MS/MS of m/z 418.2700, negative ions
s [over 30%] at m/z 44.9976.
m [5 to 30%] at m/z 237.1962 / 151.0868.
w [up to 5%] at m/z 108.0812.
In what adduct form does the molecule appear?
[M+HCOO]-
Which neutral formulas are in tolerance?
C22H35N3O2 (-3.0 ppm), C20H34F3N3 (+3.5 ppm), C15H35N9S (-4.9 ppm); 8 CHNOPSFCl formulas within 5 ppm
Formula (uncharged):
C22H35N3O2
For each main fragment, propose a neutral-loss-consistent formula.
237.1962 C14H25N2O-; 151.0868 C8H11N2O-
Deduced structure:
Cc1[nH]c(C(=O)N2CCC(CC(=O)NC3CCCCCC3)CC2)c(C)c1C
What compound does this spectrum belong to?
N-cycloheptyl-2-[1-(3,4,5-trimethyl-1H-pyrrole-2-carbonyl)piperidin-4-yl]acetamide
MS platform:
Orbitrap ID-X
Which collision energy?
60% (normalized)
